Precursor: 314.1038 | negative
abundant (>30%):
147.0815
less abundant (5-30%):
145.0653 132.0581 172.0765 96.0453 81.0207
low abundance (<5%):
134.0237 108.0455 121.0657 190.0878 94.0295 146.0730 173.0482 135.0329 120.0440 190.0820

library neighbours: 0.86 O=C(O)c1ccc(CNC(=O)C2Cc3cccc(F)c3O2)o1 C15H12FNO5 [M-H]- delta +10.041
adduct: [M-H]-
neutral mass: 315.1107
formula: C17H17NO5
smiles: Cc1cc2c(cc1C)OC(C(=O)NCc1ccc(C(=O)O)o1)C2
instrument: Bruker timsTOF Pro 2
collision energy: 60 eV
ccs: 184.3
